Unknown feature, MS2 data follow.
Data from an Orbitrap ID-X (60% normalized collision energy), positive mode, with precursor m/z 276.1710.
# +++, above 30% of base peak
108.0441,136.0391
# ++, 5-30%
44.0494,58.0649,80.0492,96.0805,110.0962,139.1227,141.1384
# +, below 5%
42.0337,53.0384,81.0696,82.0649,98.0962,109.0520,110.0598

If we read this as [M+H]+, the neutral should be 276.1710 - 1.0073 = 275.1637 Da.
Exam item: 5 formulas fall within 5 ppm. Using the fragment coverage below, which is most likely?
C8H21N9S -1.2 ppm, 49%
C15H21N3O2 +1.3 ppm, 100%
C12H22FN3O3 -2.9 ppm, 51%
C10H22ClN7 +4.4 ppm, 49%
The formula C15H21N3O2 best accounts for the observed fragments, at +1.3 ppm and RDBE 7.
The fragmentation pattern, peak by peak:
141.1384 C8H17N2+, loss of C7H5NO2
139.1227 C8H15N2+, loss of C7H7NO2
136.0391 C7H6NO2+, loss of C8H16N2
110.0962 C7H12N+, loss of C8H10N2O2
108.0441 C6H6NO+, loss of C9H16N2O
96.0805 C6H10N+, loss of C9H12N2O2
80.0492 C5H6N+, loss of C10H16N2O2
58.0649 C3H8N+, loss of C12H14N2O2
44.0494 C2H6N+, loss of C13H16N2O2
Best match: rac-1-[(3aR,6aS)-3a,5-dimethyl-octahydropyrrolo[3,4-c]pyrrol-2-yl]-2-(5-hydroxypyridin-3-yl)ethan-1-one (C15H21N3O2), SMILES CN1CC2CN(C(=O)Cc3cncc(O)c3)CC2(C)C1
